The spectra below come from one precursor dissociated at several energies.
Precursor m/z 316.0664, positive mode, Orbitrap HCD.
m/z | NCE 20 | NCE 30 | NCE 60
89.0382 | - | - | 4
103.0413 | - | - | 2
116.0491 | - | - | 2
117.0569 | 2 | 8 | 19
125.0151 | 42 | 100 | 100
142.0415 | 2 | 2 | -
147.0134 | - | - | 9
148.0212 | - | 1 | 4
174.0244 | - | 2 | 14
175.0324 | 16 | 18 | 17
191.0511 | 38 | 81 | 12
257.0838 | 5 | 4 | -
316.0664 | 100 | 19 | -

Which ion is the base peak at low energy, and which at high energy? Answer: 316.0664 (C16H15ClN3S+) and 125.0151 (C7H6Cl+), respectively.
Which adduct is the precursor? [M+H]+. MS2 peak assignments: 191.0511 C9H9N3S+, 175.0324 C9H7N2S+, 174.0244 C9H6N2S+, 125.0151 C7H6Cl+. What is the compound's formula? C16H14ClN3S. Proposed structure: Nn1cc(-c2ccccc2)nc1SCc1ccccc1Cl.
